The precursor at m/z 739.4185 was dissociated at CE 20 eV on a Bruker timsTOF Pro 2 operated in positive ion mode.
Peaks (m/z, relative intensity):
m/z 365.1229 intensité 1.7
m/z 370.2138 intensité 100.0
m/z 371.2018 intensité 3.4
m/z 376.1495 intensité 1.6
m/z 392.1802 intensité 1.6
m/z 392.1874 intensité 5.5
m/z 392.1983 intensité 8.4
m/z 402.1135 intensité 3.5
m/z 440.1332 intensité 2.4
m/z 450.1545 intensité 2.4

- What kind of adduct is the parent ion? [2M+H]+
- Neutral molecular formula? C21H27N3O3
- Calculated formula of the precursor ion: C42H55N6O6+
- Fragment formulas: 370.2138 C21H28N3O3+
